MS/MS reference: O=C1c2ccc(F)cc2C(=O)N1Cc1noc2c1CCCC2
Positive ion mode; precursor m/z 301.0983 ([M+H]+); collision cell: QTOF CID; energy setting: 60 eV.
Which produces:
"m/z","I(rel) [%]","assignment"
"74.015","8","C6H2+"
"75.023","21","C6H3+"
"77.038","10","C6H5+"
"79.054","8",""
"80.050","6","C5H6N+"
"81.070","4",""
"91.054","10",""
"93.057","8","C6H7N+"
"94.021","12","C6H3F+"
"94.065","3","C6H8N+"
"95.029","83","C6H4F+"
"100.019","5","C7H2N+"
"102.034","5","C7H4N+"
"120.025","15","C7H3FN+"
"122.017","40","C7H3FO+"
"123.025","65","C7H4FO+"
"148.022","30",""
"150.035","5","C8H5FNO+"
"151.020","100","C8H4FO2+"
"178.031","42","C9H5FNO2+"
CCS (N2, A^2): 165.3
